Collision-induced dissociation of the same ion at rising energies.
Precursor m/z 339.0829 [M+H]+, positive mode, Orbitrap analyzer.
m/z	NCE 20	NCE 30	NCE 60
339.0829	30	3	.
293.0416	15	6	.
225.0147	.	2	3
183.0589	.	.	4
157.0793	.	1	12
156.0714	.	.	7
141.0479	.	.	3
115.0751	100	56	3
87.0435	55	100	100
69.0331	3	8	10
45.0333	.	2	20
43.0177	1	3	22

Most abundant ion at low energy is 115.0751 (C6H11O2+); at high energy it is 87.0435 (C4H7O2+).
fragments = 293.0416 C13H13N2O2S2+, 115.0751 C6H11O2+, 87.0435 C4H7O2+, 45.0333 C2H5O+, 43.0177 C2H3O+
formula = C15H18N2O3S2
smiles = CCOC(=O)CCCSc1nc2sc3c(c2c(=O)[nH]1)CCC3
